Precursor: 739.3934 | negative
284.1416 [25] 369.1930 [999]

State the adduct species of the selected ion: [2M-H]-
What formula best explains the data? C20H26N4O3
What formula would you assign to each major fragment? 369.1930 C20H25N4O3-
Which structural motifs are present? amide, tertiary amine, benzene ring, pyridine, piperazine
Give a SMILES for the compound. Cc1cccc2c(O)c(C(=O)N3CCN(CC(=O)NC(C)C)CC3)cnc12
Give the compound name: 2-[4-(4-hydroxy-8-methylquinoline-3-carbonyl)piperazin-1-yl]-N-(propan-2-yl)acetamide
Instrument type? Bruker timsTOF Pro 2
Which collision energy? 60 eV
Collision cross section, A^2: 283.9
